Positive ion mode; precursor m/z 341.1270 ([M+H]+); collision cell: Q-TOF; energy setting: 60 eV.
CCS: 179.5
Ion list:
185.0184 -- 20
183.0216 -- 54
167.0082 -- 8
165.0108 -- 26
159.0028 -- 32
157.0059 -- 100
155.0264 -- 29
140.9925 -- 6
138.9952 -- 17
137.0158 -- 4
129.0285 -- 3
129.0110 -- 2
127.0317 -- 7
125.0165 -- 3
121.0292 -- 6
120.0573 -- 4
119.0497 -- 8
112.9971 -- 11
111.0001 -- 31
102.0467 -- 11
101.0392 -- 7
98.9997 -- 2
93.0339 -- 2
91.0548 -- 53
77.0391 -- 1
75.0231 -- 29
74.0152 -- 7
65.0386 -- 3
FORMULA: C16H21ClN2O4
SMILES: NC(=O)CN(Cc1cc(Cl)c2c(c1)OCCO2)CC1CCCO1
NAME: 2-{[(8-chloro-2,3-dihydro-1,4-benzodioxin-6-yl)methyl][(oxolan-2-yl)methyl]amino}acetamide
